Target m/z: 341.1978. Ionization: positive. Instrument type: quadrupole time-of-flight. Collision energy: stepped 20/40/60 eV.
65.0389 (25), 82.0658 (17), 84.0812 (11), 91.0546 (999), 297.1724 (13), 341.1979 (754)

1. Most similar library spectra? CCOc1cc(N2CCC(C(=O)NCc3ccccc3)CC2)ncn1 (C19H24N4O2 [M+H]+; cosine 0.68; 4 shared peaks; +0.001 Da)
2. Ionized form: [M+H]+
3. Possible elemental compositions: C14H27F3N4S (-1.0 ppm), C19H24N4O2 (+1.8 ppm), C12H21FN10O (+6.3 ppm), C12H29FN6S2 (+7.7 ppm), C17H34Cl2O2 (-9.0 ppm); 37 CHNOPSFCl formulas within 10 ppm
4. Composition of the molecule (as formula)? C19H24N4O2
5. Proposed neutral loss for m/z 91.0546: C12H18N4O2
6. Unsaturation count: 10
7. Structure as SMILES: C1CC(Nc2cccnn2)CCN1C(=O)C(C)OCc1ccccc1
